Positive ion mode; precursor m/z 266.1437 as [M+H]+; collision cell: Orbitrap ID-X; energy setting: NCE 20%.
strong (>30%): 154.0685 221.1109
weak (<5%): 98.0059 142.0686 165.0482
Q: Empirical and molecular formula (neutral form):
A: C12H19N5S
Q: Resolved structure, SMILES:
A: CC(N)c1cn(Cc2csc(C(C)(C)C)n2)nn1
Q: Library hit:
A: 1-{1-[(2-tert-butyl-1,3-thiazol-4-yl)methyl]-1H-1,2,3-triazol-4-yl}ethan-1-amine
